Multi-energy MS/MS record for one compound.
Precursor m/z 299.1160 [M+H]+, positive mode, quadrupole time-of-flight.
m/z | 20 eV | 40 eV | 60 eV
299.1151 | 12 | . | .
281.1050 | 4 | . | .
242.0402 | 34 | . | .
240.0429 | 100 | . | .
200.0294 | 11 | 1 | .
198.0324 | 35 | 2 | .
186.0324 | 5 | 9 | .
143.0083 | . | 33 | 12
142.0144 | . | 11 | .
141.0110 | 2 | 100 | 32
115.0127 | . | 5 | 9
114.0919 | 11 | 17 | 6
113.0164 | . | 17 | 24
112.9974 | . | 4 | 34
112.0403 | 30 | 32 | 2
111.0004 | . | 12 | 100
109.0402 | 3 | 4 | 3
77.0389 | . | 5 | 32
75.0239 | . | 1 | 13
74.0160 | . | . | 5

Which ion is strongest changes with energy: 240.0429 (C11H11ClNO3+) at the low end, 111.0004 (C6H4Cl+) at the high end.
{"fragments": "240.0429 C11H11ClNO3+, 198.0324 C9H9ClNO2+, 141.0110 C7H6ClO+, 114.0919 C6H12NO+, 113.0164 C6H6Cl+, 112.0403 C5H6NO2+, 111.0004 C6H4Cl+, 77.0389 C6H5+", "formula": "C14H19ClN2O3", "smiles": "CCCNC(=O)CCNC(=O)COc1ccc(Cl)cc1"}
